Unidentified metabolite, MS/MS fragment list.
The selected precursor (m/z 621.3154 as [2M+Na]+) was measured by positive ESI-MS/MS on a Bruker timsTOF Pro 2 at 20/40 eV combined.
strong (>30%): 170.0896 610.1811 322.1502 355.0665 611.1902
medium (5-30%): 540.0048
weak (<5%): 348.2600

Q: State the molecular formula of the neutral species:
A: C17H21N3O2
Q: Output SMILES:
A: Cc1noc(CCC(=O)N(C)C2CCc3ccccc3C2)n1
